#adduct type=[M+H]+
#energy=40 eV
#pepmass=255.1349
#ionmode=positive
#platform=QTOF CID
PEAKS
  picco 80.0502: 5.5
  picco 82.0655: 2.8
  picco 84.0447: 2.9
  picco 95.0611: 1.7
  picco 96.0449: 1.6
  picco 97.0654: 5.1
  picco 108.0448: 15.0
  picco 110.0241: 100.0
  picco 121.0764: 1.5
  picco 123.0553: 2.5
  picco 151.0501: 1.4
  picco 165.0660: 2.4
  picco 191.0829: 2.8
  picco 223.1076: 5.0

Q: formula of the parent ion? C12H19N2O4+. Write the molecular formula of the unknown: C12H18N2O4. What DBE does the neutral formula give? 5. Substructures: amide, methoxy, pyrrolidine. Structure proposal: COCC1CC(OC)CN1C(=O)c1cc(C)on1.
